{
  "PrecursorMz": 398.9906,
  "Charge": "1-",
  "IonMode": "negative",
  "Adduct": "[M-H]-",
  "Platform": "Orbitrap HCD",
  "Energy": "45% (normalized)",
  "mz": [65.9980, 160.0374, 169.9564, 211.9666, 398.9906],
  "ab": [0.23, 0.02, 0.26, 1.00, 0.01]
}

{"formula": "C17H9Cl2F3N2O2", "smiles": "N#CC(C(=O)Nc1ccc(C(F)(F)F)cc1)=C(O)c1cc(Cl)cc(Cl)c1", "name": "TPC2-A1-N"}
